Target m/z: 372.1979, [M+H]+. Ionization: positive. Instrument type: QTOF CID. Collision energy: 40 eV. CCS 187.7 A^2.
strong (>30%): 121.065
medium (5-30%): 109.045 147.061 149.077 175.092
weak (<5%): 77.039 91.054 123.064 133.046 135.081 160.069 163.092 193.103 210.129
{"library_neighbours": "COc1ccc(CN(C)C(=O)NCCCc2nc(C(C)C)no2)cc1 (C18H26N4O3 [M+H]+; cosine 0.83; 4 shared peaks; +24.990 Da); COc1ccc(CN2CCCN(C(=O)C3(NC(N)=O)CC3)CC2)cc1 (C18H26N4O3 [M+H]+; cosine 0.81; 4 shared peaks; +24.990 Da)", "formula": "C22H26FNO3", "smiles": "COc1ccc(CCC(=O)NCC2(c3cccc(F)c3)CCOCC2)cc1"}
